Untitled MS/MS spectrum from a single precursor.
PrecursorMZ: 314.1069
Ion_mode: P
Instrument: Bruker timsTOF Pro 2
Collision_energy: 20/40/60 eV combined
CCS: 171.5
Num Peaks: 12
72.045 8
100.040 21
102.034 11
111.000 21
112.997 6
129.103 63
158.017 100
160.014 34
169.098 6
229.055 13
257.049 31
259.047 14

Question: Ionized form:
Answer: [M+H]+
Question: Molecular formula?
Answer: C14H17ClFN3O2
Question: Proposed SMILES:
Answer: CN(CC(=O)NC1CC1)C(=O)CNc1ccc(Cl)cc1F
